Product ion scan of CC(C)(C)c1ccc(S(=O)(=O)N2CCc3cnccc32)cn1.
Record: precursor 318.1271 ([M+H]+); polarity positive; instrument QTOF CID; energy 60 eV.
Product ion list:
• m/z 119.061 (100) "C7H7N2+"
• m/z 93.058 (69) "C6H7N+"
• m/z 92.050 (12) "C6H6N+"
CCS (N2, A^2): 181.0
